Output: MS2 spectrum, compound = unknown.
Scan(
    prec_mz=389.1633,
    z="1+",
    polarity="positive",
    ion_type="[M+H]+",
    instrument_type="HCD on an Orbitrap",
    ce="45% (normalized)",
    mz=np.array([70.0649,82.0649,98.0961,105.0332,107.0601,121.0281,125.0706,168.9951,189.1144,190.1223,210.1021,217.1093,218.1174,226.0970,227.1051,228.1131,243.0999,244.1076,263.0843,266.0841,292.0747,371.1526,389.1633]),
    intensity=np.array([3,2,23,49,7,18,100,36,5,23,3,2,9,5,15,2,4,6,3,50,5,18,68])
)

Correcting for [M+H]+, the parent compound comes out at 389.1633 - 1.0073 = 388.1560 Da.
Even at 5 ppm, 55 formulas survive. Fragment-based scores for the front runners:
C19H24N4O3S -2.3 ppm, 100%
C10H26FN8O3PS -2.6 ppm, 73%
C17H18F2N8O -2.9 ppm, 81%
C11H26ClFN8O2S -3.0 ppm, 75%
C19H21FN4O4 +3.5 ppm, 84%
Alternative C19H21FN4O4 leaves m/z 168.9951 unexplained; C19H24N4O3S annotates it as C7H5O3S+.
The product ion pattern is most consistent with C19H24N4O3S (mass error -2.3 ppm, RDBE 10).
Given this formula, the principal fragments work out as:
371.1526 C19H23N4O2S+, loss of water (H2O)
266.0841 C13H16NO3S+, loss of C6H9N3
168.9951 C7H5O3S+, loss of C12H20N4
105.0332 C7H5O+, loss of C12H20N4O2S; benzoyl
98.0961 C6H12N+, loss of C13H13N3O3S
Structural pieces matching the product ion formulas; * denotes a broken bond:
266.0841 *C(=O)c1cccc(S(=O)(=O)N2CCCCCC2)c1
168.9951 *C(=O)c1cccc(S(*)(=O)=O)c1
105.0332 *C(=O)c1cccc(*)c1
98.0961 *N1CCCCCC1
Final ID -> Cc1cc(C)nc(NC(=O)c2cccc(S(=O)(=O)N3CCCCCC3)c2)n1 | C19H24N4O3S
